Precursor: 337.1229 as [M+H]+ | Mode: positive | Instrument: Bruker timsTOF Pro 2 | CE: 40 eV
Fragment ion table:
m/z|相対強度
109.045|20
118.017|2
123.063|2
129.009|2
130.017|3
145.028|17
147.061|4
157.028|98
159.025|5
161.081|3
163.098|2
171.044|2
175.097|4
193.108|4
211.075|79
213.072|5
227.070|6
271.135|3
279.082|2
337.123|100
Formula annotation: C16H18ClFN4O. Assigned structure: Nc1ncnc(N2CCC(CO)(Cc3ccc(F)cc3)C2)c1Cl.
